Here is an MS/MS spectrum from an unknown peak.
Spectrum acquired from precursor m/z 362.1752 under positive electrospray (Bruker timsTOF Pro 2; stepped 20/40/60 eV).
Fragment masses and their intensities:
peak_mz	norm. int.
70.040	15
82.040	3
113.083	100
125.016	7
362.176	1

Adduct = [M+H]+
Formula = C18H24ClN5O
Smiles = CN(Cc1nnc[nH]1)C(=O)NC1CCCCCC1c1ccc(Cl)cc1
